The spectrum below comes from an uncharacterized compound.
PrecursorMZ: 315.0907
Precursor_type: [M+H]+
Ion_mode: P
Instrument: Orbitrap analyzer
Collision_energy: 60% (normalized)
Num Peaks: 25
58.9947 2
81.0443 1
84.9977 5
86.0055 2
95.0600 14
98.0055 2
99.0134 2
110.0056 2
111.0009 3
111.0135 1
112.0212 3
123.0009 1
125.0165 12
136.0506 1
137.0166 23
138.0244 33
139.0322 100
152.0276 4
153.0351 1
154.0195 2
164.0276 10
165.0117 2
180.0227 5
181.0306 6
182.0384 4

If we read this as [M+H]+, the neutral should be 315.0907 - 1.0073 = 314.0834 Da.
Elemental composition C15H14N4O2S (-1.0 ppm, RDBE 11), picked from 30 formulas within 5 ppm.
Fragment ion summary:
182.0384 C7H8N3OS+, loss of C8H7NO
180.0227 C7H6N3OS+, loss of C8H9NO
164.0276 C7H6N3S+, loss of C8H9NO2
152.0276 C6H6N3S+, loss of C9H9NO2
139.0322 C6H7N2S+, loss of C9H8N2O2
138.0244 C6H6N2S+, loss of C9H9N2O2
137.0166 C6H5N2S+, loss of C9H10N2O2
125.0165 C5H5N2S+, loss of C10H10N2O2
Pretty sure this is COc1cccc(C=NNC(=O)c2c(C)nc3sccn23)c1 - formula checks out as C15H14N4O2S.
